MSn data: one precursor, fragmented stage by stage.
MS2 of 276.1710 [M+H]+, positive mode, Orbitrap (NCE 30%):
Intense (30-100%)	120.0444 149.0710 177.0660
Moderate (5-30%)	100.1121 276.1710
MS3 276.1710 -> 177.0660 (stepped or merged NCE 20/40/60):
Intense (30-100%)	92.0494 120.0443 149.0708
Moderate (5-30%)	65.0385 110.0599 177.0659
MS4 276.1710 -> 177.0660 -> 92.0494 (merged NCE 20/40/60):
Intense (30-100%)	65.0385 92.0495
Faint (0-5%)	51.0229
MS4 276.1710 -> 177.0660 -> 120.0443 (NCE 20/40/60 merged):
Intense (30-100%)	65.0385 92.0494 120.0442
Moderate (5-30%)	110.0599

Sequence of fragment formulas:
C15H22N3O2+ -(C6H13N)-> C9H9N2O2+ -(C3H3NO2)-> C6H6N+
C15H22N3O2+ -(C6H13N)-> C9H9N2O2+ -(C2H3NO)-> C7H6NO+
formula: C15H21N3O2
smiles: Cc1ncccc1C(=O)NCC(=O)NC1CCCCC1
